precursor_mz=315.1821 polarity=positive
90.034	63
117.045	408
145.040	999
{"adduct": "[M+H]+", "formula": "C17H22N4O2", "name": "1-(1H-indazole-4-carbonyl)-N-propylpiperidine-4-carboxamide", "smiles": "n1cc2c(C(=O)N3CCC(C(=O)NCCC)CC3)cccc2[nH]1", "instrument": "Bruker timsTOF Pro 2", "collision_energy": "40 eV", "ccs": "178.7"}
